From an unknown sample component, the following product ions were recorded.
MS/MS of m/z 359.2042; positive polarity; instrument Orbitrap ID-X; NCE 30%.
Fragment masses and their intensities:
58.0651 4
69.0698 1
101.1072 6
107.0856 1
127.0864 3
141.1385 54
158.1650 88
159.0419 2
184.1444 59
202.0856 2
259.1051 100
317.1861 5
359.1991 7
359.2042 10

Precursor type [M+H]+; M(neutral) = 359.2042 - 1.0073 = 358.1969 Da.
Of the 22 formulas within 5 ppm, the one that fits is C17H25F3N4O (-3.1 ppm, RDBE 6).
The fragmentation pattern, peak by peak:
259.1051 C12H14F3N2O+, loss of C5H12N2
184.1444 C9H18N3O+, loss of C8H8F3N
158.1650 C8H20N3+, loss of C9H6F3NO
141.1385 C8H17N2+, loss of C9H9F3N2O
127.0864 C6H11N2O+, loss of C11H15F3N2
101.1072 C5H13N2+, loss of C12H13F3N2O
58.0651 C3H8N+, loss of C14H18F3N3O
Structure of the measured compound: 3-[1-(4-methylpiperazin-1-yl)propan-2-yl]-1-{[3-(trifluoromethyl)phenyl]methyl}urea, C17H25F3N4O, CC(CN1CCN(C)CC1)NC(=O)NCc1cccc(C(F)(F)F)c1.
